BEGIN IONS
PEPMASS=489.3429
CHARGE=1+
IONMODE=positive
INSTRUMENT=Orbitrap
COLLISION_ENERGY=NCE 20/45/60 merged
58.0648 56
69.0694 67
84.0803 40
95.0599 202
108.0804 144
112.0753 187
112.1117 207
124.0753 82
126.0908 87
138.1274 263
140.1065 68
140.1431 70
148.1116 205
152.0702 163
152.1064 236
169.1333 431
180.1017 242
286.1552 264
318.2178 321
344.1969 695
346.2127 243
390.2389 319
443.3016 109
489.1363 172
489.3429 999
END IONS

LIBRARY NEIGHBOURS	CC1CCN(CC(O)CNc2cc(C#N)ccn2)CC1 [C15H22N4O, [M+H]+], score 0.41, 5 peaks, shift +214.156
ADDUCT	[M+H]+
FORMULA	C27H44N4O4
FRAGMENTS	390.2389 C21H32N3O4+, 344.1969 C19H26N3O3+, 318.2178 C18H28N3O2+, 286.1552 C16H20N3O2+, 169.1333 C9H17N2O+
SMILES	CCOC(=O)c1[nH]c(C)c(CCC(=O)N2CCCC(C(=O)NCCCN3CCCCCC3)C2)c1C
